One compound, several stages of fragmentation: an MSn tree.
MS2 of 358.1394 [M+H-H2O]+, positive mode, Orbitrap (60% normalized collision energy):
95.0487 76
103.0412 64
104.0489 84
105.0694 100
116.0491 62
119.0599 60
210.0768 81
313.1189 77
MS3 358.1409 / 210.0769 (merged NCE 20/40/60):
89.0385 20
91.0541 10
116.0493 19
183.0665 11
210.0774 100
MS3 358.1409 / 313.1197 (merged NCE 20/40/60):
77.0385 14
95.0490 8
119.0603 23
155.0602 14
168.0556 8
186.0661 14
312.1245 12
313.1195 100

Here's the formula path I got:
C19H16N7O+, minus C8H8N2O gives C11H8N5+
C19H16N7O+, minus CH3NO gives C18H13N6+
{"formula": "C19H17N7O2", "smiles": "Cc1ccc(Nc2nc3nonc3nc2NNC(=O)c2ccccc2)cc1C"}
